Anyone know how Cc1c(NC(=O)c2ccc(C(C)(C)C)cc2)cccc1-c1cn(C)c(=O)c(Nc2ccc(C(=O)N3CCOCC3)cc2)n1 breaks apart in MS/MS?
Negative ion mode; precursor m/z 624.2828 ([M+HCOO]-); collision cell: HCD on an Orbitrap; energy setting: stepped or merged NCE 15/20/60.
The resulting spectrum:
- strong: 205.0980, 578.2755
- medium: 154.0537, 230.0930, 290.1543, 303.1493, 315.1491
- weak: 305.1650
